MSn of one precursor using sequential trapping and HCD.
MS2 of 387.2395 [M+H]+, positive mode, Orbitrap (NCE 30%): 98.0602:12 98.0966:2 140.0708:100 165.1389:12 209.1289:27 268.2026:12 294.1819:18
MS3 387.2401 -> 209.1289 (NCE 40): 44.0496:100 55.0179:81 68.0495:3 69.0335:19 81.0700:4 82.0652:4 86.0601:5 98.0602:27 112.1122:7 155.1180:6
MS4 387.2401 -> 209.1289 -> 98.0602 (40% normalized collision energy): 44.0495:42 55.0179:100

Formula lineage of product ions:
C21H31N4O3+ -(C10H14N2O)-> C11H17N2O2+ -(C6H9NO)-> C5H8NO+
1. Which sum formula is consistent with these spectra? C21H30N4O3
2. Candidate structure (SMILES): CN(CC1CCN(C(=O)Nc2ccccc2)CC1)C(=O)CCN1CCCC1=O
